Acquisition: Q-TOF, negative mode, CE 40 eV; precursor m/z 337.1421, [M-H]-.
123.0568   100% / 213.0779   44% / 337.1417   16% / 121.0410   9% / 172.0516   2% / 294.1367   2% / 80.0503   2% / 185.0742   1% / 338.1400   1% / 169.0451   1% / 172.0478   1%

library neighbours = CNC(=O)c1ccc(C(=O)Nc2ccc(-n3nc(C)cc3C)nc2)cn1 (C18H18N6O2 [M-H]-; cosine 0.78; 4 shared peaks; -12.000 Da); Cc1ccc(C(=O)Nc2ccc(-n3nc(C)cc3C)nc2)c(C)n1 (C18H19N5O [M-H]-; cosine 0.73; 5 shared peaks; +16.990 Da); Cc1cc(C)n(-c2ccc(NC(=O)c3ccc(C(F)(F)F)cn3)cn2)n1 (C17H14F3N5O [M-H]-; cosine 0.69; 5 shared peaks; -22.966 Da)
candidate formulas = C17H18N6O2 (+0.7 ppm), C18H27O2PS (+7.2 ppm), C10H23N6O5P (+7.8 ppm), C15H17F3N6 (+8.0 ppm); 54 CHNOPSFCl formulas within 10 ppm
formula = C17H18N6O2
smiles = Cc1cc(C)n(-c2ccc(NC(=O)c3cc(C(N)=O)cn3C)cn2)n1
